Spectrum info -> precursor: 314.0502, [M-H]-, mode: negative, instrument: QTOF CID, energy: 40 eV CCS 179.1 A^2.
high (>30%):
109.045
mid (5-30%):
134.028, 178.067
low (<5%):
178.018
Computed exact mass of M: 315.0577
What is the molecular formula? C13H14FNO5S
Can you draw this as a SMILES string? O=C(O)C1CS(=O)(=O)CCN1C(=O)Cc1ccc(F)cc1
Known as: 4-[2-(4-fluorophenyl)acetyl]-1,1-dioxo-1lambda6-thiomorpholine-3-carboxylic acid
